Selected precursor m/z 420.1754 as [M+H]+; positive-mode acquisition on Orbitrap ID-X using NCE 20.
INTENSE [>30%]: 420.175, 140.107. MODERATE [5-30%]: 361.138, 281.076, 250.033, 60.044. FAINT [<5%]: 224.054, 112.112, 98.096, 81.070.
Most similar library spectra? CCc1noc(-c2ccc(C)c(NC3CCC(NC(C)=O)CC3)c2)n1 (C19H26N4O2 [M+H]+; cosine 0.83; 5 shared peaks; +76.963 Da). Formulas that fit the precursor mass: C21H26FN3O3S (+0.6 ppm), C22H30NO3PS (-0.7 ppm), C18H30ClF4NOS (+2.0 ppm), C18H24F3N3O5 (+3.1 ppm), C20H31ClFNO3S (-3.8 ppm); 70 CHNOPSFCl formulas within 5 ppm. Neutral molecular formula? C21H26FN3O3S. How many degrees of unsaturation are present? 10. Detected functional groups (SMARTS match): amide, methoxy, benzene ring, thiazole, aryl fluoride. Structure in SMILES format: COc1ccc(-c2nc(C)c(C(=O)N(C)C3CCC(NC(C)=O)CC3)s2)c(F)c1.
